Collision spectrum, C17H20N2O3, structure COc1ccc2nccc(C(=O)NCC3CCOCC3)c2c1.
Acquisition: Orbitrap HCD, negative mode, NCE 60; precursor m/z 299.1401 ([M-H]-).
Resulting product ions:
118.0301 7
128.0507 100 C9H6N-
130.0662 10 C9H8N-
134.0251 5
143.0377 69 C9H5NO-
144.0457 11 C9H6NO-
146.0249 19
158.0613 55 C10H8NO-
